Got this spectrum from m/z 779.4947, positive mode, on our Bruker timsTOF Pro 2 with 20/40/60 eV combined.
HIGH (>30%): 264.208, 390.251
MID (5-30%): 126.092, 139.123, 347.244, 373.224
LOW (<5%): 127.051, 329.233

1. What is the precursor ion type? [2M+H]+
2. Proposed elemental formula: C20H31N5O3
3. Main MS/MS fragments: 390.251 C20H32N5O3+; 373.224 C20H29N4O3+; 347.244 C19H31N4O2+; 264.208 C15H26N3O+; 139.123 C8H15N2+
4. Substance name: (1-{3-[(3-cycloheptyl-1,2,4-oxadiazol-5-yl)methyl]piperidine-1-carbonyl}cyclopropyl)urea
5. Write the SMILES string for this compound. NC(=O)NC1(C(=O)N2CCCC(Cc3nc(C4CCCCCC4)no3)C2)CC1
